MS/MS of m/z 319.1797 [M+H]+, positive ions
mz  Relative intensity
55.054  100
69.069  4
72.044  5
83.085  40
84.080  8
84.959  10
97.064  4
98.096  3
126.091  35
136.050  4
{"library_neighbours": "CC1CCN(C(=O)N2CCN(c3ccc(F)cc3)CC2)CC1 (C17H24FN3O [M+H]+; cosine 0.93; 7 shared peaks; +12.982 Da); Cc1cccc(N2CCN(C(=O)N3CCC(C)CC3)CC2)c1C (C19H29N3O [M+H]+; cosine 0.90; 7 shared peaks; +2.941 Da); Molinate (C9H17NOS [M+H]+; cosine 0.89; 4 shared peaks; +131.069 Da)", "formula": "C13H26N4O3S", "smiles": "CC1CCN(C(=O)N2CCN(S(=O)(=O)N(C)C)CC2)CC1", "instrument": "Orbitrap ID-X", "collision_energy": "NCE 60%"}
